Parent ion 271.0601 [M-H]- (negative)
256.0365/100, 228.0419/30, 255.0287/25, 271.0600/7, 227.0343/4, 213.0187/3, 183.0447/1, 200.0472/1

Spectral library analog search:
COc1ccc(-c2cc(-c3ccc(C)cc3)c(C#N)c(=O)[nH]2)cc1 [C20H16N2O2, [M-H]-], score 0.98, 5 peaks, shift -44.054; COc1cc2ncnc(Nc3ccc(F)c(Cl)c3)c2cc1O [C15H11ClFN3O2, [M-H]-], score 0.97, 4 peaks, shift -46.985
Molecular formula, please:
C15H12O5
Based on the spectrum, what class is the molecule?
Phenylpropanoids and polyketides > Coumarins and derivatives
Which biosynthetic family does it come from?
Shikimates and Phenylpropanoids; Coumarins; Isocoumarins
Which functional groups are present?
phenol; methoxy; benzene ring
Annotated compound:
Alternariol monomethyl ether
Structural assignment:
COc1cc(O)c2c(=O)oc3cc(O)cc(C)c3c2c1
Exam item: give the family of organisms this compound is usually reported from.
Pleosporaceae
Which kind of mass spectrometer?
Orbitrap ID-X
Collision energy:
NCE 45
